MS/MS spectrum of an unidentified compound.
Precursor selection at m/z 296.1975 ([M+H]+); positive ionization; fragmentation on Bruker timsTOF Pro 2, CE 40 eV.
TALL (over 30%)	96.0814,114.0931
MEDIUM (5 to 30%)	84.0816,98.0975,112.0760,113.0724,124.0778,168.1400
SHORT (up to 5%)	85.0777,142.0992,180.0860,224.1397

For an [M+H]+ ion, the uncharged species has mass 296.1975 - 1.0073 = 295.1902 Da.
Entry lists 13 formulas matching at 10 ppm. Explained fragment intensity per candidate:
C8H25N9OS -0.2 ppm, 95%
C15H25N3O3 +2.1 ppm, 99%
C9H26N7O2P +5.6 ppm, 97%
C13H22FN7 -6.3 ppm, 73%
C8H22FN9O2 +7.4 ppm, 99%
Rather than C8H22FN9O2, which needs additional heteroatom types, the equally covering C15H25N3O3 is selected (+2.1 ppm, RDBE 5).
Proposed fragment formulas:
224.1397 C11H18N3O2+, loss of C4H8O
168.1400 C10H18NO+, loss of C5H8N2O2
124.0778 C7H10NO+, loss of C8H16N2O2
114.0931 C6H12NO+, loss of C9H14N2O2
113.0724 C5H9N2O+, loss of C10H17NO2
112.0760 C6H10NO+, loss of C9H16N2O2
98.0975 C6H12N+, loss of C9H14N2O3
96.0814 C6H10N+, loss of C9H16N2O3
84.0816 C5H10N+, loss of C10H16N2O3; tetrahydropyridinium (piperidine type)
Interpreted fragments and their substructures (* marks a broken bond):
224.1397 *C1CCCN(CC(=O)N2CCNC(=O)C2)C1
168.1400 *CN1CCCC(OCC2CC2)C1
124.0778 *C(=O)CN1CCCC(*)C1
98.0975 *CN1CCCC(*)C1
We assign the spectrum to 4-{2-[3-(cyclopropylmethoxy)piperidin-1-yl]acetyl}piperazin-2-one, formula C15H25N3O3, SMILES O=C1CN(C(=O)CN2CCCC(OCC3CC3)C2)CCN1.
